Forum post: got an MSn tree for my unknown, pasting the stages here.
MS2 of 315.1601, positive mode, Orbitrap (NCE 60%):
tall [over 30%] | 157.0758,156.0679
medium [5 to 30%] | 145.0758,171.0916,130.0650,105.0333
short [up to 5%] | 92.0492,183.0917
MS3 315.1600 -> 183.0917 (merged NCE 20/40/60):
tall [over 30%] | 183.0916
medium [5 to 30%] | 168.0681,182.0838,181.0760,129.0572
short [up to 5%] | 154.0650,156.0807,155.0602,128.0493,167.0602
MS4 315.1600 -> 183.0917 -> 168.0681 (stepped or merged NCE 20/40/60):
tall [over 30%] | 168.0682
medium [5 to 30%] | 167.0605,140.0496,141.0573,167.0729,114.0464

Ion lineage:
C20H19N4+ -(C8H8N2)-> C12H11N2+ -(CH3)-> C11H8N2+
- In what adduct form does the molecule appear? [M+H]+
- Composition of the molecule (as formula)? C20H18N4
- Proposed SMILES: Cc1nc2ccccc2n1C1CN(c2ccnc3ccccc23)C1
